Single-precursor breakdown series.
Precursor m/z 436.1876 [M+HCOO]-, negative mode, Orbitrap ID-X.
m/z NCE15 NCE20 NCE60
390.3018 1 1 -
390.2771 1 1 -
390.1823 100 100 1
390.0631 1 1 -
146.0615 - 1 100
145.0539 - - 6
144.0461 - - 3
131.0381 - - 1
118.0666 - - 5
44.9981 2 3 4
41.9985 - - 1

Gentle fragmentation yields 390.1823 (C23H24N3O3-) as the main ion, while stronger fragmentation makes 146.0615 (C9H8NO-) the main ion.
Write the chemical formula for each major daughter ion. 390.1823 C23H24N3O3-; 146.0615 C9H8NO-
Formula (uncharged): C23H25N3O3
Give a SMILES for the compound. Cc1ccc(C(=O)N2CCC(NC(=O)Cc3ccc4c(c3)NC(=O)C4)CC2)cc1
